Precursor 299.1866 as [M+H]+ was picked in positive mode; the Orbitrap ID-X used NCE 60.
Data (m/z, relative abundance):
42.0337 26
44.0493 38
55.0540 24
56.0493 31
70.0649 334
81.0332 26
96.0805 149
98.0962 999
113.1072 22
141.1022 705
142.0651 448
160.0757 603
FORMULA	C17H22N4O
GROUPS	tertiary amine; urea; benzene ring; pyridine; pyrrolidine
SMILES	CN1CCCC1CNC(=O)NCc1cccc2cccnc12
